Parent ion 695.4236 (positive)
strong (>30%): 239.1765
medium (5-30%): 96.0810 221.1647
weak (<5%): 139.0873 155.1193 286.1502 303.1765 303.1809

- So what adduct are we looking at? [2M+Na]+
- What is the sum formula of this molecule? C17H28N4O3
- Assigned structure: C1CCC(O)(CC(=O)NC2CCCN(Cc3noc(CC)n3)C2)C1
- Instrument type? Bruker timsTOF Pro 2
- Which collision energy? 60 eV
- Collision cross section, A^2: 268.5
